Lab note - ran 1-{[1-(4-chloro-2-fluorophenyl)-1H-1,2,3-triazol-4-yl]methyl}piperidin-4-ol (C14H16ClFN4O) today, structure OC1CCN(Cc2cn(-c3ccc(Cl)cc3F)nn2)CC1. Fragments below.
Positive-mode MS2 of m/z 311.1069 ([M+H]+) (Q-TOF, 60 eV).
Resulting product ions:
strong (>30%): 127.0421 126.0342 114.0919 [C6H12NO+] 99.0235
medium (5-30%): 147.0483 100.0217 148.0559 128.9907 [C6H3ClF+] 162.0110 154.0405 [C9H4N3+] 120.0378 156.0014 135.0000 182.0170 108.9846 135.9967
